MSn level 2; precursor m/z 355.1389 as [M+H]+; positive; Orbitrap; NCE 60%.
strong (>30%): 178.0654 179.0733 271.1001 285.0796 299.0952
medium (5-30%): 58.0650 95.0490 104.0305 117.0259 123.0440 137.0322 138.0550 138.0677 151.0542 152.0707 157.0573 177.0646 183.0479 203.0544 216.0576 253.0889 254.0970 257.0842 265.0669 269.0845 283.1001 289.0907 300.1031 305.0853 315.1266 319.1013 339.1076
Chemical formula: C16H17F3N4O2. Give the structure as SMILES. COc1ccc(Nc2ncc(C(F)(F)F)c(NC3CC3)n2)cc1OC.
